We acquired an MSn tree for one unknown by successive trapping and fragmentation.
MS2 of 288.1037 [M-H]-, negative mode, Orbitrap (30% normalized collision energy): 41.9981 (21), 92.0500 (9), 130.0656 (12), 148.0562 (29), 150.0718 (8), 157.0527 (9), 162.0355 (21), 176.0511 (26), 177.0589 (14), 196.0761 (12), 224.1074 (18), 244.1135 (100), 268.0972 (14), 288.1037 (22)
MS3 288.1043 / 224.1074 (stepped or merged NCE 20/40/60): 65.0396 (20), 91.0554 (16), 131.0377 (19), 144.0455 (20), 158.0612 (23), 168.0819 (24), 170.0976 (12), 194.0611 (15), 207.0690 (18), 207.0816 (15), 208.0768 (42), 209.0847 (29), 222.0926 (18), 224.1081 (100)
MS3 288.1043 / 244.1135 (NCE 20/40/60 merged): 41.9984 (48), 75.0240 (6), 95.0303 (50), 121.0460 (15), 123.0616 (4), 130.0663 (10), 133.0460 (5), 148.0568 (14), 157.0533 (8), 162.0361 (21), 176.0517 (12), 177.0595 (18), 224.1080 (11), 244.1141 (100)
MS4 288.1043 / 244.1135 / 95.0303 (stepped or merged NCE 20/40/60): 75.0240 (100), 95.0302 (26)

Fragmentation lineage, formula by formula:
C16H15FNO3-, minus CHFO2 gives C15H14NO-
C16H15FNO3-, minus CO2 gives C15H15FNO-, minus C9H11NO gives C6H4F-
- Assigned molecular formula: C16H16FNO3
- What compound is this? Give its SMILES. O=C(O)c1ccc(F)c2c1CN(C(=O)C1CC=CC1)CC2
